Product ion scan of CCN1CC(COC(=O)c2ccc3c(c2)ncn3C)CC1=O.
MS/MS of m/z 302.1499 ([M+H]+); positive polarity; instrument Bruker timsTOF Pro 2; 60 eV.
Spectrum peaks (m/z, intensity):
         Ion m/z    rel. int. [%]
---------------------------------
         131.061              100
         116.037               23
         104.050               17
          92.050               17
         177.066               15
          90.034               15
         133.076               12
          77.039                3
         118.053                3
